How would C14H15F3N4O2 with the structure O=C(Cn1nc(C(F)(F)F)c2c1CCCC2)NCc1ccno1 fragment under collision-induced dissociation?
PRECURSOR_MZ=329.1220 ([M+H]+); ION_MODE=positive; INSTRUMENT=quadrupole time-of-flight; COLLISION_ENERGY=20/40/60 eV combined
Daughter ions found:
strong (>30%): 203.0801 [C9H10F3N2+] 309.1166 [C14H15F2N4O2+]
medium (5-30%): 141.0266 161.0332 [C6H4F3N2+] 175.0493 329.1224 [C14H16F3N4O2+]
weak (<5%): 171.0739 183.0739
Collision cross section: 172.3
